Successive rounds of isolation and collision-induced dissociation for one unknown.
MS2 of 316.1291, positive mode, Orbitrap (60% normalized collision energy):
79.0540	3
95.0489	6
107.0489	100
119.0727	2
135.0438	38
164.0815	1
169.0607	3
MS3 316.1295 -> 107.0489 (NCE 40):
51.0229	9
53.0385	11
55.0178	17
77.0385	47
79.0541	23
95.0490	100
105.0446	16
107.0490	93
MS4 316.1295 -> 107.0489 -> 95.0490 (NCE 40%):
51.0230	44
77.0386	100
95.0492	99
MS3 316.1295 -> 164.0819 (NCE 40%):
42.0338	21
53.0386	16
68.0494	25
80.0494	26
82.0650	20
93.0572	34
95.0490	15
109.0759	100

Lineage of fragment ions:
C16H18N3O4+ -(C9H11N3O3)-> C7H7O+ -(C)-> C6H7O+
C16H18N3O4+ -(C8H8O3)-> C8H10N3O+
Adduct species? [M+H]+
Formula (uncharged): C16H17N3O4
SMILES: Cc1n[nH]c(=O)c(C(=O)N(C)Cc2ccc(C(=O)O)cc2)c1C
